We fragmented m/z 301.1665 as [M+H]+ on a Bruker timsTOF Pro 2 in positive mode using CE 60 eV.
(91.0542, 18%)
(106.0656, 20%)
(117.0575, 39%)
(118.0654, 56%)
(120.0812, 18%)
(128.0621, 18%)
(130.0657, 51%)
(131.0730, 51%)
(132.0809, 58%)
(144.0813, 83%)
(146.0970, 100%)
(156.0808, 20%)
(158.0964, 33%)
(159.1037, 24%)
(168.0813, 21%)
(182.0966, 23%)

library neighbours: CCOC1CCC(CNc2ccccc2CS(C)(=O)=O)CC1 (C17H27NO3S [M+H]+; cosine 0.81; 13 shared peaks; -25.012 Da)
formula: C16H20N4O2
fragments: 158.0964 C11H12N+; 146.0970 C10H12N+; 144.0813 C10H10N+; 132.0809 C9H10N+; 131.0730 C9H9N+; 130.0657 C9H8N+; 118.0654 C8H8N+; 117.0575 C8H7N+
smiles: CC1CCCN(Cc2cn(CC(=O)O)nn2)c2ccccc21
